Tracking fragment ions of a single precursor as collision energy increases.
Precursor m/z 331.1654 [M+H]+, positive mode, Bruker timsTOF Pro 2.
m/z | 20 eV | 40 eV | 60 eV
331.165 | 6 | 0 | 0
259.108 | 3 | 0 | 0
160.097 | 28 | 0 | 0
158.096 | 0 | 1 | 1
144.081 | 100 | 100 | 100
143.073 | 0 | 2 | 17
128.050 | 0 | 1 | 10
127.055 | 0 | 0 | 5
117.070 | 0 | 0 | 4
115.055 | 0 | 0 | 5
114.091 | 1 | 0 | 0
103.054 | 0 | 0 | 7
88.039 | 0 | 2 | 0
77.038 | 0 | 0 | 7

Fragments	160.097 C7H14NO3+; 144.081 C10H10N+; 143.073 C10H9N+
Formula	C18H22N2O4
Smiles	Cn1cc(CC(=O)N(CC(=O)O)C2CCOCC2)c2ccccc21
